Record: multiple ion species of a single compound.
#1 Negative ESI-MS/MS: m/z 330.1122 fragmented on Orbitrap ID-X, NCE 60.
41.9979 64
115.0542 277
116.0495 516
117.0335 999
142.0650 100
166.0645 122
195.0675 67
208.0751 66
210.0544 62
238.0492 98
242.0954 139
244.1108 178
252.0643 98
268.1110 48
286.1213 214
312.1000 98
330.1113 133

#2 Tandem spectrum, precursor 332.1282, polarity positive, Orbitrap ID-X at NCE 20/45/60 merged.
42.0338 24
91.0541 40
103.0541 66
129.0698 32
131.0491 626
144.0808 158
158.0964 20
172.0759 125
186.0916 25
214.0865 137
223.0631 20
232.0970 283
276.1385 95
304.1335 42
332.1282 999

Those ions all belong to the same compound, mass 331.1195 from 330.1122 as [M-H]-, 331.1209 from 332.1282 as [M+H]+.
{"formula": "C21H17NO3", "fragments": "from the [M+H]+ precursor, 276.1385 C19H18NO+; 214.0865 C13H12NO2+; 172.0759 C11H10NO+; 144.0808 C10H10N+; 131.0491 C9H7O+", "smiles": "O=C1CC(c2ccccc2)Cc2[nH]c(=O)c(-c3ccccc3)c(O)c21"}
